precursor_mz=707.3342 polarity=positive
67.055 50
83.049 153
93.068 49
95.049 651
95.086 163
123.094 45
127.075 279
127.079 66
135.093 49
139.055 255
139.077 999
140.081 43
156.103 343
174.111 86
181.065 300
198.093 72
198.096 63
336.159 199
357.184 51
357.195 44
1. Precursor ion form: [2M+H]+
2. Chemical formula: C18H24FNO5
3. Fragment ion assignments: 181.065 C10H10FO2+, 156.103 C8H14NO2+, 139.055 C8H8FO+, 127.075 C7H11O2+, 95.049 C6H7O+
4. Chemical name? 3-[3-(3-fluoro-4-methoxyphenyl)propanamido]-2-(oxan-4-yl)propanoic acid
5. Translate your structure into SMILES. COc1ccc(CCC(=O)NCC(C(=O)O)C2CCOCC2)cc1F
6. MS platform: Bruker timsTOF Pro 2
7. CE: 60 eV
8. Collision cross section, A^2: 251.7
